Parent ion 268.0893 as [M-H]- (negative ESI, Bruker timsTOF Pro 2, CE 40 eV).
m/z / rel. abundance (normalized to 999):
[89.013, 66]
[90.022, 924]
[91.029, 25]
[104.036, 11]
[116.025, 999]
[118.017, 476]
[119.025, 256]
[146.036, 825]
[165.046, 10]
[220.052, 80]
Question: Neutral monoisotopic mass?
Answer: 269.0964
Question: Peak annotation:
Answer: 146.036 C7H4N3O-; 119.025 C6H3N2O-; 118.017 C6H2N2O-; 116.025 C6H2N3-; 90.022 C5H2N2-
Question: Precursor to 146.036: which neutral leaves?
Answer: C8H7F
Question: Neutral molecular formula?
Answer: C15H12FN3O
Question: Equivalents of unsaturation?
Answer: 11
Question: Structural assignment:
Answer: N#Cc1cc(C(=O)N2CCC2c2ccccc2F)c[nH]1
